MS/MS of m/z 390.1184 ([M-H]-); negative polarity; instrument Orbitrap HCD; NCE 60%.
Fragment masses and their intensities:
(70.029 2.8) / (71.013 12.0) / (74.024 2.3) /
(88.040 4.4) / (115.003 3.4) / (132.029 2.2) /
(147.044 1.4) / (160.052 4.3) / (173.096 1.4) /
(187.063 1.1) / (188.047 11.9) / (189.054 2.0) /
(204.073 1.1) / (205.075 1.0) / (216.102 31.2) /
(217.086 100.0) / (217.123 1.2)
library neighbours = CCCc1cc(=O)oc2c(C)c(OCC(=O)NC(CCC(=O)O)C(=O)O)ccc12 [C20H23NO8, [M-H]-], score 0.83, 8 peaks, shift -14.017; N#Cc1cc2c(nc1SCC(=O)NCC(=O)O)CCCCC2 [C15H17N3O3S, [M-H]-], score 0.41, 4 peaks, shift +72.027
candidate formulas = C19H21NO8 (-2.7 ppm), C13H26ClNO10 (+2.9 ppm), C15H22F5NO3S (+4.1 ppm), C12H27ClN3O7P (-4.7 ppm); 63 CHNOPSFCl formulas within 5 ppm
formula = C19H21NO8
fragments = 217.086 C13H13O3-, 216.102 C13H14NO2-, 188.047 C11H8O3-, 160.052 C10H8O2-, 115.003 C4H3O4-, 88.040 C3H6NO2-, 71.013 C3H3O2-
groups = carboxylic acid, amide, benzene ring
smiles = CCCc1cc(=O)oc2c(C)c(OCC(=O)NC(CC(=O)O)C(=O)O)ccc12
name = EiM07-16913
